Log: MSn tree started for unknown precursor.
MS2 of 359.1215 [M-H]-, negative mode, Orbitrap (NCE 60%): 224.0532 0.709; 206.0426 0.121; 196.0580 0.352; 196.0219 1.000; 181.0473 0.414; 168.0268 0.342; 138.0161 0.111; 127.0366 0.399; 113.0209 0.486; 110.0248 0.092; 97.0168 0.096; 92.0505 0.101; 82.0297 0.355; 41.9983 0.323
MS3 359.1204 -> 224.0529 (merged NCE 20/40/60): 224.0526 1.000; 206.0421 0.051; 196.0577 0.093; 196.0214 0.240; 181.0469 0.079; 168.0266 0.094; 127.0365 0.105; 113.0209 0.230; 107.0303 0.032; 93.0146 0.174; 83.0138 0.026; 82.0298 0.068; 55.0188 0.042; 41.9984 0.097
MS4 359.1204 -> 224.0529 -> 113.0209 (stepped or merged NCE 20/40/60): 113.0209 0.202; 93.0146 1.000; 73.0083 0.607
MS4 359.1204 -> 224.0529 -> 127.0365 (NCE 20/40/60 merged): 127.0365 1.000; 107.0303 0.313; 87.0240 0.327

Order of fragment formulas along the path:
C19H17F2N2O3- -(C8H9NO)-> C11H8F2NO2- -(C5H5NO2)-> C6H3F2-
C19H17F2N2O3- -(C8H9NO)-> C11H8F2NO2- -(C4H3NO2)-> C7H5F2-
1. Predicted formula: C19H18F2N2O3
2. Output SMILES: COc1ccc(N2CC(C(=O)NCc3cc(F)cc(F)c3)CC2=O)cc1
3. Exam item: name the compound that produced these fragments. N-[(3,5-difluorophenyl)methyl]-1-(4-methoxyphenyl)-5-oxopyrrolidine-3-carboxamide
